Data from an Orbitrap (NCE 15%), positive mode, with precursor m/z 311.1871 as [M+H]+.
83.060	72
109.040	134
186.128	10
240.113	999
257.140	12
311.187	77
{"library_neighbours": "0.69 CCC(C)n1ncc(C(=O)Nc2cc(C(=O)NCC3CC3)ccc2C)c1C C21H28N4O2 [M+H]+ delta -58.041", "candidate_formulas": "C10H24ClFN8 (+0.6 ppm), C18H22N4O (+1.5 ppm), C18H30S2 (+3.0 ppm); 11 CHNOPSFCl formulas within 5 ppm", "formula": "C18H22N4O", "fragments": "240.113 C14H14N3O+; 109.040 C5H5N2O+; 83.060 C4H7N2+", "smiles": "Cn1cc(C(=O)Nc2ccc(C3CC3NCC3CC3)cc2)cn1"}
